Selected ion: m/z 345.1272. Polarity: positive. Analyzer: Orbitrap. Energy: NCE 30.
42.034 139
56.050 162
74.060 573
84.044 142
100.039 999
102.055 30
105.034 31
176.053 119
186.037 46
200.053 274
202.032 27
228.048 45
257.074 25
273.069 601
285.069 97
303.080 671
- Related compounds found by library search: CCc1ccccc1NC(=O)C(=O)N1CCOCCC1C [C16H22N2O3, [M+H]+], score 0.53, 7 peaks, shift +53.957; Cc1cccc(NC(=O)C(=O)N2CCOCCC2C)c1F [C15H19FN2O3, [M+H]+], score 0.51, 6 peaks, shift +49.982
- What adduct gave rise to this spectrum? [M+H]+
- Deduce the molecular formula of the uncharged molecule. C18H20N2O3S
- Detected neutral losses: C3H6 (propene) to 303.080
- Functional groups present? imide, urea, benzene ring, thiophene
- Best-matching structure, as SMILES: CC(C)OCC1C(=O)N(c2cccc(-c3cccs3)c2)C(=O)N1C
